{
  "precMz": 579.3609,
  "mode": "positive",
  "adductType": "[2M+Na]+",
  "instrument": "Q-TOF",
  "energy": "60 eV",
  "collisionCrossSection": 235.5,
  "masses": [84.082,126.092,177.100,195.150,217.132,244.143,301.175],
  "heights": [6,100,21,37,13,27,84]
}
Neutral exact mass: 278.1855. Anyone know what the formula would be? C13H22N6O. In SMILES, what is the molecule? CC(=O)N(CC1CCCN1Cc1nnnn1C)C1CC1. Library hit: N-cyclopropyl-N-({1-[(1-methyl-1H-1,2,3,4-tetrazol-5-yl)methyl]pyrrolidin-2-yl}methyl)acetamide.
